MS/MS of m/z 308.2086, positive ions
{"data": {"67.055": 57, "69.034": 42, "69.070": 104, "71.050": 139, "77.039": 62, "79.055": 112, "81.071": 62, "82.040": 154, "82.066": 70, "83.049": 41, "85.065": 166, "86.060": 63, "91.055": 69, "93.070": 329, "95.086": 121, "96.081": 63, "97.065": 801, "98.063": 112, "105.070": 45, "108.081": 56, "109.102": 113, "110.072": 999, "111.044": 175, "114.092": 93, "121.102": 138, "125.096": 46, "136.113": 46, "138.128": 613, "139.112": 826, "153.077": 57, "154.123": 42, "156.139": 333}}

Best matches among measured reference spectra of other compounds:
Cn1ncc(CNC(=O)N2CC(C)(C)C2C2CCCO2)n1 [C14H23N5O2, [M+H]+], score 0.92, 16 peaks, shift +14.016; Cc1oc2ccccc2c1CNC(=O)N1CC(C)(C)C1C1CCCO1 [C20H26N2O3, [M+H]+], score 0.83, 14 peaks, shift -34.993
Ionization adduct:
[M+H]+
If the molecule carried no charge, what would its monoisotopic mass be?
307.2008
Formula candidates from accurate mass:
C15H25N5O2 (+1.6 ppm), C12H26FN5O3 (-2.1 ppm), C15H33NOS2 (+3.1 ppm), C14H30ClN3O2 (-4.3 ppm); 9 CHNOPSFCl formulas within 10 ppm
What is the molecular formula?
C15H25N5O2
Best-matching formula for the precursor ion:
C15H26N5O2+
Can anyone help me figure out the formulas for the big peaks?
139.112 C9H15O+, 110.072 C5H8N3+, 97.065 C6H9O+
Translate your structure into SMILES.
CCn1ncc(CNC(=O)N2CC(C)(C)C2C2CCCO2)n1
Which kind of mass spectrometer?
Bruker timsTOF Pro 2
Collision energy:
40 eV
Collision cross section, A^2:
176.8
